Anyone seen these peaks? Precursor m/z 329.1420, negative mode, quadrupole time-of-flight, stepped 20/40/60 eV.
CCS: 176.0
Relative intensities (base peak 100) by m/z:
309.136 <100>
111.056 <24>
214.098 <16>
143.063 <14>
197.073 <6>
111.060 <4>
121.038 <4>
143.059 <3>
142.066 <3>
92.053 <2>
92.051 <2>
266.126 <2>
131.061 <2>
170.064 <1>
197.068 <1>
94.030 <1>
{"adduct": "[M-H]-", "formula": "C17H19FN4O2", "smiles": "NC(=O)C1CC(F)CN1C(=O)CCc1cnn(-c2ccccc2)c1"}
